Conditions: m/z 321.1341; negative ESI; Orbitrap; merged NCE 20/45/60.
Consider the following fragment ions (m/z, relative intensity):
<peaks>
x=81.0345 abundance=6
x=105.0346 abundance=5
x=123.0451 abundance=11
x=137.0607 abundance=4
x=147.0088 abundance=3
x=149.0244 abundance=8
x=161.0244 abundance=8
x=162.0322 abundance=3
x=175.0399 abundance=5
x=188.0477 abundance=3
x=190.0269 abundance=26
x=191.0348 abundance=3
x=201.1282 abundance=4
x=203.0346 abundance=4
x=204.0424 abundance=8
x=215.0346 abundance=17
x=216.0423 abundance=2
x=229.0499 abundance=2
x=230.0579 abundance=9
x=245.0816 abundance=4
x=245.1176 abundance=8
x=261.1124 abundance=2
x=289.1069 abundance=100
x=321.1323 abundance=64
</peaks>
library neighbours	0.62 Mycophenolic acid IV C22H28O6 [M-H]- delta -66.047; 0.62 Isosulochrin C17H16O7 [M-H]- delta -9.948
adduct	[M-H]-
neutral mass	322.1416
candidate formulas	C17H22O6 (-0.8 ppm), C11H23FN6S2 (+1.3 ppm), C10H22N6O4S (-2.9 ppm), C10H19F5N4O2 (-4.5 ppm); 20 CHNOPSFCl formulas within 5 ppm
formula	C17H22O6
name	11-beta-methoxycurvularin
smiles	COC1CCCC(C)OC(=O)Cc2cc(O)cc(O)c2C(=O)C1
reported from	Aspergillus terreus
